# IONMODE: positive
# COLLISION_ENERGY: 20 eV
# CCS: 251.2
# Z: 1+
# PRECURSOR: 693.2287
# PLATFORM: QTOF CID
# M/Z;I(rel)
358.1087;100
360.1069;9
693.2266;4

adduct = [2M+Na]+
formula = C17H21NO4S
